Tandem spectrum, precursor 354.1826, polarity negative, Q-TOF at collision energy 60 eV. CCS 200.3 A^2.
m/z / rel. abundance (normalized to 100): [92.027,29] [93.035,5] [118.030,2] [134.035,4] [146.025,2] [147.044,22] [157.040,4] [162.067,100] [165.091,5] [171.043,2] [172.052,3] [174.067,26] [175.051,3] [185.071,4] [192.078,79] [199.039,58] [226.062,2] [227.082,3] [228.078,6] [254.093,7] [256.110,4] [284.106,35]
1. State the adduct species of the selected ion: [M-H]-
2. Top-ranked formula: C20H25N3O3
3. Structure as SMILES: CC(C)=CCOc1cccc(C(=O)Nc2cc(C3CCOCC3)[nH]n2)c1
